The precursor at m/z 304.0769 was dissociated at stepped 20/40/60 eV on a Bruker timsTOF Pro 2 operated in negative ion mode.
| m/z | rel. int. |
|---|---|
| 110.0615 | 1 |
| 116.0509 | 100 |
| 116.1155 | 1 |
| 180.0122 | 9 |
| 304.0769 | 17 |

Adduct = [M-H]-
Formula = C14H15N3O3S
Precursor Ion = C14H14N3O3S-
Fragments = 180.0122 C8H6NO2S-, 116.0509 C8H6N-
Smiles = CC(C)c1cc(NS(=O)(=O)Cc2ccc(C#N)cc2)no1
